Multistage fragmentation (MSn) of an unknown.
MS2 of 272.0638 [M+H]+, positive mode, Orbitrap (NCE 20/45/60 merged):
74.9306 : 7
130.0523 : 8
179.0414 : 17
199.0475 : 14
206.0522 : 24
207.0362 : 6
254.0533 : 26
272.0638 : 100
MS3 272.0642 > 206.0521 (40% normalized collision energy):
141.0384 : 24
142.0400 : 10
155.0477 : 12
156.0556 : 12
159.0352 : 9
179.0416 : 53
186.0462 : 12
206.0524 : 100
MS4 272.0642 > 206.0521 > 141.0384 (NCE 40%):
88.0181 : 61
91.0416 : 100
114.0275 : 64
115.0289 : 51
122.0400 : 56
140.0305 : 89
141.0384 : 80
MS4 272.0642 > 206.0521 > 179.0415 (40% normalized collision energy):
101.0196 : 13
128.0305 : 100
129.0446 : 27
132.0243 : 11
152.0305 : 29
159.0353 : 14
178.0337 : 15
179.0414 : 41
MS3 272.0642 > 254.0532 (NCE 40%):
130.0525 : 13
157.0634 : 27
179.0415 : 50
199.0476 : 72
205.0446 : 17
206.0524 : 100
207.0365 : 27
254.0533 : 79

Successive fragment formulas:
C11H9F3N3O2+ -(CH3FO2)-> C10H6F2N3+ -(CHN)-> C9H5F2N2+
C11H9F3N3O2+ -(H2O)-> C11H7F3N3O+
Molecular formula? C11H8F3N3O2. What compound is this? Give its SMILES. O=C(O)c1cnn2c(C(F)(F)F)cc(C3CC3)nc12. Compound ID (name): 5-cyclopropyl-7-(trifluoromethyl)pyrazolo[1,5-a]pyrimidine-3-carboxylic acid.
